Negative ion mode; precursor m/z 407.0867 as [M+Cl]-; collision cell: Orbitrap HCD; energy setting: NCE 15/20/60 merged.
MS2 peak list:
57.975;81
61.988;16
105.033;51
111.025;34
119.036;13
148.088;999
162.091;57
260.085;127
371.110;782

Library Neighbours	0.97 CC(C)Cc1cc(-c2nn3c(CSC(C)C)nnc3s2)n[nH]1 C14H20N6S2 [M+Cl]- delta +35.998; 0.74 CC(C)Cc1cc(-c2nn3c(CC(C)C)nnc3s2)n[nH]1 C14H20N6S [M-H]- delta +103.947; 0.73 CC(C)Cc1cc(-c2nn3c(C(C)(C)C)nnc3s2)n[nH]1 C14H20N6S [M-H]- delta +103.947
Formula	C17H17FN6OS
Smiles	CC(C)Cc1cc(-c2nn3c(COc4ccc(F)cc4)nnc3s2)n[nH]1
